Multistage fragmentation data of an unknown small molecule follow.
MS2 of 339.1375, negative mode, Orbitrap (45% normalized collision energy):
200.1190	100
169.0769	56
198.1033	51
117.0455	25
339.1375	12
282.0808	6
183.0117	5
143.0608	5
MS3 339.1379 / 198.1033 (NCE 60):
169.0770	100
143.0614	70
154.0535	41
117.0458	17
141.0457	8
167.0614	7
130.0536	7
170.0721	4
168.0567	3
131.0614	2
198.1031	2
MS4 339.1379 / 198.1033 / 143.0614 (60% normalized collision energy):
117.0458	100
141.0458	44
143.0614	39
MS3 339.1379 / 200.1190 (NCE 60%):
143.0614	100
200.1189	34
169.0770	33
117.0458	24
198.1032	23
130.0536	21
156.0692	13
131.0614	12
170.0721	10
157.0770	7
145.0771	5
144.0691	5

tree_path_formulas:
C19H20ClN4-, minus C7H8ClN gives C12H12N3-, minus C3H5N gives C9H7N2-
C19H20ClN4-, minus C7H6ClN gives C12H14N3-
1. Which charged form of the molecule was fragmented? [M-H]-
2. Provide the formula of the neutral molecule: C19H21ClN4
3. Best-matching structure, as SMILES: Clc1cccc(CN=C2Nc3ccccc3NC23CCNCC3)c1
4. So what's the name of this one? Liproxstatin-1
